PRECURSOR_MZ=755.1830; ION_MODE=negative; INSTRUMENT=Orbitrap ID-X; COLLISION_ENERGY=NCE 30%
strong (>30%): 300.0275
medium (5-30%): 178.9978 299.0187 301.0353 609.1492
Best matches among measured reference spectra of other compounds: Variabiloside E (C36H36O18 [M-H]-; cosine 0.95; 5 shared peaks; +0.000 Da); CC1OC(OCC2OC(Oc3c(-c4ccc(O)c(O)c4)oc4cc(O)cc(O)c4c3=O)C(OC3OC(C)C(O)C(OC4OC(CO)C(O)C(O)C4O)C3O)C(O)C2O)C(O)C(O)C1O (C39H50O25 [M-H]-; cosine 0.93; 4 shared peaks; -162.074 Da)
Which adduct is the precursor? [M-H]-
Which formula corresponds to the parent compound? C36H36O18
Exercise: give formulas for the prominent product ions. 301.0353 C15H9O7-; 300.0275 C15H8O7-; 299.0187 C15H7O7-
Assigned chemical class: Phenylpropanoids and polyketides / Flavonoids
Which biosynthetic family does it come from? Shikimates and Phenylpropanoids > Flavonoids > Flavonols
SMILES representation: CC1OC(Oc2c(-c3ccc(O)c(O)c3)oc3cc(O)cc(O)c3c2=O)C(OC2OC(COC(=O)C=Cc3ccc(O)cc3)C(O)C(O)C2O)C(O)C1O
What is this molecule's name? Quercetin 3-O-[2''-O-(6'''-O-p-coumaroyl)-b-D-glucopyranosyl]-a-L-rhamnopyranoside
